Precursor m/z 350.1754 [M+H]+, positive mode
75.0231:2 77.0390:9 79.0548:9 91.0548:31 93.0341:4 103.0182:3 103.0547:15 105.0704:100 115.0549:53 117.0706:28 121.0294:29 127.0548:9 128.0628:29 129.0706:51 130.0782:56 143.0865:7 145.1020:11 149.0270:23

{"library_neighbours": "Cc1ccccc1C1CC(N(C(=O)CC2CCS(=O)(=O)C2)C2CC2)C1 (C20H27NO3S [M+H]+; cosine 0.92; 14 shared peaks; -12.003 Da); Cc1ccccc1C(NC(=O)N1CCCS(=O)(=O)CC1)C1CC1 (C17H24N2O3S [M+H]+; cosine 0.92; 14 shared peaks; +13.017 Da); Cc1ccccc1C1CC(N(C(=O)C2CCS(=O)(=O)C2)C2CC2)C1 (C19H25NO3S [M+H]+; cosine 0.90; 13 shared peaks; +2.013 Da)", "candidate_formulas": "C22H23NO3 (+0.9 ppm), C12H21F2N7O3 (+2.1 ppm), C10H23F4N7S (+2.7 ppm), C12H24FN7O2S (-4.3 ppm), C14H27F4NO2S (-5.0 ppm); 46 CHNOPSFCl formulas within 10 ppm", "formula": "C22H23NO3", "fragments": "130.0782 C10H10+; 129.0706 C10H9+; 115.0549 C9H7+; 105.0704 C8H9+; 91.0548 C7H7+", "diagnostic_ions": "91.0548 = benzyl/tropylium", "groups": "carboxylic acid, amide, benzene ring", "smiles": "Cc1ccccc1C1CC(N(C(=O)c2ccc(C(=O)O)cc2)C2CC2)C1", "instrument": "Bruker timsTOF Pro 2", "collision_energy": "60 eV", "ccs": "192.4"}
